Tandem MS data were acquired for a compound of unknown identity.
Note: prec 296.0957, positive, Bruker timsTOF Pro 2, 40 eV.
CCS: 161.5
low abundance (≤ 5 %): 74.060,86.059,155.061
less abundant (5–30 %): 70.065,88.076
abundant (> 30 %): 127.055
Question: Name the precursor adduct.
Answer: [M+H]+
Question: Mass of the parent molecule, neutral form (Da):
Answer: 295.0878
Question: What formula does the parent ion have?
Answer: C14H18NO4S+
Question: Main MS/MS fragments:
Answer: 127.055 C10H7+, 88.076 C4H10NO+, 70.065 C4H8N+
Question: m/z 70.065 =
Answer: C4H8N+
Question: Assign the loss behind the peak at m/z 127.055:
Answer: C4H11NO4S
Question: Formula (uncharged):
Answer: C14H17NO4S
Question: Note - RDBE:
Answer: 7
Question: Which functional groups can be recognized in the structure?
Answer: alcohol, sulfonamide, benzene ring
Question: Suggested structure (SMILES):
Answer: O=S(=O)(c1ccc2ccccc2c1)N(CCO)CCO
